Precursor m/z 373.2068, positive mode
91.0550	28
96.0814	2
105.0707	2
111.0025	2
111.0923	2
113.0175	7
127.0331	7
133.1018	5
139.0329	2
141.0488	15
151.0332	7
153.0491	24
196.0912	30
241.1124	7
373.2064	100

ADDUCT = [M+H]+
FORMULA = C20H28N4OS
SMILES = c1ccccc1C(NC(=O)CN1CCCN(c2nccs2)CC1)C(C)C
INSTRUMENT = Bruker timsTOF Pro 2
COLLISION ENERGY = stepped 20/40/60 eV
CCS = 188.9
